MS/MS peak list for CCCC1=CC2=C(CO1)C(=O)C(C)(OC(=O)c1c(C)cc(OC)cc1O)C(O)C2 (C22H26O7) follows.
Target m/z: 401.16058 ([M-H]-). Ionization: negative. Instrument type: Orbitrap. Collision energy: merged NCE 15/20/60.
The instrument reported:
219.10180 | 1.00 C13H15O3- / 181.05024 | 0.65 C9H9O4- / 135.04498 | 0.47 C8H7O2- / 180.04250 | 0.35 C9H8O4- / 107.04996 | 0.18 C7H7O- / 122.03706 | 0.16 C7H6O2- / 149.06060 | 0.13 C9H9O2- / 137.06066 | 0.13 C8H9O2- / 401.16043 | 0.10 C22H25O7- / 177.09185 | 0.10 C11H13O2- / 87.04490 | 0.08 C4H7O2- / 106.04208 | 0.08 C7H6O- / 121.06564 | 0.07 C8H9O- / 123.08124 | 0.05 C8H11O- / 237.11246 | 0.03 C13H17O4- / 191.10745 | 0.03 C12H15O2-
